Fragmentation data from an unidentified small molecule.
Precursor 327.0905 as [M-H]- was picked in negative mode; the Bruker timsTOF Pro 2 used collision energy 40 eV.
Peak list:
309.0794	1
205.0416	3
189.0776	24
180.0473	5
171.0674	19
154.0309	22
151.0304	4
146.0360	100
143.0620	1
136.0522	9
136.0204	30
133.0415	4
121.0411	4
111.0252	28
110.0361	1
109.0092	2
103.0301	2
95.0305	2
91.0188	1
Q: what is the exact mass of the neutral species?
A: 328.0972
Q: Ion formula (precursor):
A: C16H12FN4O3-
Q: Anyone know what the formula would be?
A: C16H13FN4O3
Q: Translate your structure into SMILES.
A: O=C(NCCc1noc(-c2ccccn2)n1)c1cc(F)ccc1O
